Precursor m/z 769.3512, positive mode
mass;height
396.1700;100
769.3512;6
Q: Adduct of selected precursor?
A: [2M+Na]+
Q: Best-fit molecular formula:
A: C20H24FN3O3
Q: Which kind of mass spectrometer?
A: Bruker timsTOF Pro 2
Q: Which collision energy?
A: 20 eV
Q: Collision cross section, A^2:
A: 276.6
